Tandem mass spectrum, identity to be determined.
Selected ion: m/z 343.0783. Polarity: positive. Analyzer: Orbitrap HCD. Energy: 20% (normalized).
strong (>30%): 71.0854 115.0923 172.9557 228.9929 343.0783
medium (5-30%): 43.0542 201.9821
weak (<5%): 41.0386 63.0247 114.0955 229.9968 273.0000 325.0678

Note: [M+H-H2O]+ assumed; M = 343.0783 + 17.0033 = 360.0816 Da.
Allowing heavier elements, C14H19BCl2N2O4 fits at +0.3 ppm (RDBE 6).
Consistent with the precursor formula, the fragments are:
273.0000 C9H8BCl2N2O3+, loss of C5H10
228.9929 C9H7Cl2N2O+, loss of C5H11BO2
201.9821 C8H6Cl2NO+, loss of C6H12BNO2
172.9557 C7H3Cl2O+, loss of C7H15BN2O2
115.0923 C5H12BO2+, loss of C9H6Cl2N2O
71.0854 C5H11+, loss of C9H7BCl2N2O3
43.0542 C3H7+, loss of C11H11BCl2N2O3
Substructure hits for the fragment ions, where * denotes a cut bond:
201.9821 *CNC(=O)c1cc(Cl)ccc1Cl
172.9557 *C(=O)c1cc(Cl)ccc1Cl
115.0923 *C(CC(C)C)B(O)O
71.0854 *C(*)CC(C)C
Spectrum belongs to Ixazomib (C14H19BCl2N2O4); structure given as CC(C)CC(NC(=O)CNC(=O)c1cc(Cl)ccc1Cl)B(O)O.
